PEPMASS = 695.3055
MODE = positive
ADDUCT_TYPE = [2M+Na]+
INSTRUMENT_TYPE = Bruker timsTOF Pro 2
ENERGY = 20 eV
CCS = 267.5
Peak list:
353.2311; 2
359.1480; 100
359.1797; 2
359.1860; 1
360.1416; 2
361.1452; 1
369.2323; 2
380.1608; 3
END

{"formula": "C19H20N4O2", "rdbe": "12"}
